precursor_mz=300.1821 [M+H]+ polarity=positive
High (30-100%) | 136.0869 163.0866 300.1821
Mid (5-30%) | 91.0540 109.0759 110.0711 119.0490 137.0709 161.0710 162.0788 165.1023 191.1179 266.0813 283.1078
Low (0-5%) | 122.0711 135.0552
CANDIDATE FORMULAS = C8H23ClFN9 (-0.2 ppm), C16H21N5O (+0.7 ppm), C16H29NS2 (+2.3 ppm), C8H25N7O3S (+2.9 ppm), C13H22FN5O2 (-3.1 ppm); 7 CHNOPSFCl formulas within 5 ppm
FORMULA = C16H21N5O
SMILES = C1CN(c2ncccc2OCC)CCN1c1cc(C)ncn1
INSTRUMENT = Orbitrap ID-X
COLLISION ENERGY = merged NCE 20/45/60
